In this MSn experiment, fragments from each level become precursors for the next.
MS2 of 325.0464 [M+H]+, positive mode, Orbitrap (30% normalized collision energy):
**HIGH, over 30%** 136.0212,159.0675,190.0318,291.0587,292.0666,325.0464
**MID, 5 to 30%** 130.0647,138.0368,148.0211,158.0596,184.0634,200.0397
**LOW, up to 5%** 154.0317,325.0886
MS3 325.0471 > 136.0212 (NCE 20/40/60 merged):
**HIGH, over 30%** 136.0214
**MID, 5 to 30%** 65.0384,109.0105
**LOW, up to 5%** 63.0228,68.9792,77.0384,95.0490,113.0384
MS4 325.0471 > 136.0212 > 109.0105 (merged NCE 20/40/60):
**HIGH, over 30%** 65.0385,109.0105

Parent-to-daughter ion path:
C17H13N2OS2+ -(C10H7NOS)-> C7H6NS+ -(CHN)-> C6H5S+
Formula	C17H12N2OS2
Smiles	c1(=O)cc(CSc2nc3ccccc3s2)c2ccccc2[nH]1
